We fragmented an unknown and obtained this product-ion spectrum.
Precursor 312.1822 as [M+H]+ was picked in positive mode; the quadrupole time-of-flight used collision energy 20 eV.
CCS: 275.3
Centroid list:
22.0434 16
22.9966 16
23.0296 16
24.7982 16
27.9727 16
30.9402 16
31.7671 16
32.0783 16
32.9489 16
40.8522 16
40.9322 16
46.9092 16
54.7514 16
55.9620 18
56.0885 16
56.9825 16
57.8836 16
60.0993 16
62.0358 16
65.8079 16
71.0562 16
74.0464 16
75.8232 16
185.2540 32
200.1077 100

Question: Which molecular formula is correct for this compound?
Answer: C17H21N5O
Question: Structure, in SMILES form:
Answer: CCc1n[nH]c(NC(=O)c2cn(CC(C)C)c3ccccc23)n1
